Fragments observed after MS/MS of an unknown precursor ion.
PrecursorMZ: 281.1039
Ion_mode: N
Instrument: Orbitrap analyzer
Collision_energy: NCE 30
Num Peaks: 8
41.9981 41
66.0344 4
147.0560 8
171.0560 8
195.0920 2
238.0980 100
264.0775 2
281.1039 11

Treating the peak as [M-H]- leaves a neutral of 281.1039 + 1.0073 = 282.1112 Da.
Within 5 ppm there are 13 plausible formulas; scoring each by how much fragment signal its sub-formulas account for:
C7H15F5N4O2 -1.2 ppm, 62%
C15H14N4O2 -1.8 ppm, 100%
C7H16ClFN8O -2.8 ppm, 99%
C8H11FN10O +3.7 ppm, 38%
Peak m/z 195.0920 is consistent with C13H11N2-, a subformula of C15H14N4O2 but not of C7H16ClFN8O.
Going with C15H14N4O2 here - most fragments fit it, -1.8 ppm off, RDBE 11.
Candidate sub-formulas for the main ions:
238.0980 C14H12N3O-, loss of isocyanic acid (CHNO)
171.0560 C10H7N2O-, loss of C5H6N2O
147.0560 C8H7N2O-, loss of C7H6N2O
66.0344 C4H4N-, loss of C11H9N3O2
41.9981 CNO-, loss of C14H13N3O; cyanate
Assign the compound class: Organoheterocyclic compounds > Indoles and derivatives > Indolines
Match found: C15H14N4O2 / c1c[nH]c(C(C)=C2C(=O)Nc3ccc(NC(N)=O)cc32)c1
